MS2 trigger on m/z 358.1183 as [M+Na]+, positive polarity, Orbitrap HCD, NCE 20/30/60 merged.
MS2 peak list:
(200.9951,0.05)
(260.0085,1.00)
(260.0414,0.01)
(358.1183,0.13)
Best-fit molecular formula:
C18H22ClNO3
Which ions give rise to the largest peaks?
260.0085 C11H8ClNNaO3+
Name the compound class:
Benzenoids > Benzene and substituted derivatives > Phenoxyacetic acid derivatives
Putative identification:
Cloquintocet-mexyl
Tentative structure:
CCCCCC(C)OC(=O)COc1ccc(Cl)c2cccnc12
